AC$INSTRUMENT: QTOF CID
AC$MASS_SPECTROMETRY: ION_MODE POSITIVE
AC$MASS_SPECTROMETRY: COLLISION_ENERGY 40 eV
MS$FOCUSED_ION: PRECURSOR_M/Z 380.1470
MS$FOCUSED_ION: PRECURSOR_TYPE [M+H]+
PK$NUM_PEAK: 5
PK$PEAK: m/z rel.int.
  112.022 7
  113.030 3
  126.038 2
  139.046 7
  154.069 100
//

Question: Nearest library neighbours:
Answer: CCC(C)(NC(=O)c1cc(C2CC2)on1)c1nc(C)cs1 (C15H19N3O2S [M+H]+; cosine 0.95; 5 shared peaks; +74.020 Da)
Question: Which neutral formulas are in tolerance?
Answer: C18H25N3O2S2 (+2.4 ppm), C12H19F2N7O5 (-4.9 ppm), C18H17F4N5 (-6.0 ppm), C14H25ClF3NO5 (+6.3 ppm), C18H22FN3O3S (+8.3 ppm); 103 CHNOPSFCl formulas within 10 ppm
Question: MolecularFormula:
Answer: C18H25N3O2S2
Question: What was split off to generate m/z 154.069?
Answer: C10H14N2O2S
Question: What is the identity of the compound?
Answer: 1-methyl-N-[2-(4-methyl-1,3-thiazol-2-yl)butan-2-yl]-1,2,3,4-tetrahydroquinoline-7-sulfonamide
Question: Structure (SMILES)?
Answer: CCC(C)(NS(=O)(=O)c1ccc2c(c1)N(C)CCC2)c1nc(C)cs1
